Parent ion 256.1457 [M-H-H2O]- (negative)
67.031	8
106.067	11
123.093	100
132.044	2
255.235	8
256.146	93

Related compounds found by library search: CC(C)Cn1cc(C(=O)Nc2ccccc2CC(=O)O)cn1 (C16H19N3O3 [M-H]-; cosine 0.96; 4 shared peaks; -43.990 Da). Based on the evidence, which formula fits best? C15H21N3O2. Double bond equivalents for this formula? 7. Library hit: N,3-dimethyl-N-[(2-methylfuran-3-yl)methyl]-1-(propan-2-yl)-1H-pyrazole-4-carboxamide. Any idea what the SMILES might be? n1(C(C)C)cc(C(=O)N(C)Cc2ccoc2C)c(C)n1. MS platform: Bruker timsTOF Pro 2. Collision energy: 20/40/60 eV combined. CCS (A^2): 169.5.
